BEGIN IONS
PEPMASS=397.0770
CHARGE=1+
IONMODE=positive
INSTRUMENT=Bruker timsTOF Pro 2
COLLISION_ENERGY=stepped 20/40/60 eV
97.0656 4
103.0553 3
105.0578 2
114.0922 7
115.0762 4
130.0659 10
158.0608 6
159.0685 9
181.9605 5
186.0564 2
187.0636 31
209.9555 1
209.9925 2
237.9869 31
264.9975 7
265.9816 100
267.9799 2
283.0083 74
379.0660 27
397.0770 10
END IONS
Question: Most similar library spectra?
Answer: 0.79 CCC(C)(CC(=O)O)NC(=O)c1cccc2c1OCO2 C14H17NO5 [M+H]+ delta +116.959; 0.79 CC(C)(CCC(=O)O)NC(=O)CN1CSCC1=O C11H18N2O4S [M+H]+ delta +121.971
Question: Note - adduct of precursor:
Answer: [M+H]+
Question: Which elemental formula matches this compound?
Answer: C17H21BrN2O4
Question: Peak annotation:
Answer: 379.0660 C17H20BrN2O3+, 283.0083 C11H12BrN2O2+, 265.9816 C11H9BrNO2+, 237.9869 C10H9BrNO+, 187.0636 C11H9NO2+, 159.0685 C10H9NO+, 130.0659 C9H8N+, 114.0922 C6H12NO+
Question: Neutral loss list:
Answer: H2O (water) to 379.0660
Question: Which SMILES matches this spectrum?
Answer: CC(C)(CCC(=O)O)NC(=O)C1CCN(c2ccccc2Br)C1=O
